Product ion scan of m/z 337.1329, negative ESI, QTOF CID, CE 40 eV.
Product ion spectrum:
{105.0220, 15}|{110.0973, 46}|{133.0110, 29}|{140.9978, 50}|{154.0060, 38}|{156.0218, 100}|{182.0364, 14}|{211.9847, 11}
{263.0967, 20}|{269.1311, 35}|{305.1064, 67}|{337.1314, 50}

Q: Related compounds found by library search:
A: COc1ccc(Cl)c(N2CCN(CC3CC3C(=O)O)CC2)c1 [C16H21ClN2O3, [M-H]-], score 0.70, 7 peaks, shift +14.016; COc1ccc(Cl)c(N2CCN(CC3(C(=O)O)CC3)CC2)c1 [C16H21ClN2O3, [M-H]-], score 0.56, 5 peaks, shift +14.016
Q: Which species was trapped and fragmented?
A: [M-H]-
Q: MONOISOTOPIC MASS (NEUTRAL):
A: 338.1397
Q: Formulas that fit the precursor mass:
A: C17H23ClN2O3 (+1.3 ppm), C16H23N2O4P (+1.9 ppm), C15H19FN4O4 (+3.4 ppm), C12H24Cl2N6O (+3.9 ppm), C17H23ClF4 (-6.7 ppm); 52 CHNOPSFCl formulas within 10 ppm
Q: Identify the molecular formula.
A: C17H23ClN2O3
Q: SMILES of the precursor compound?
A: c1cc(Cl)c(N2CCN(CC3(CC(=O)O)CC3)CC2)cc1OC
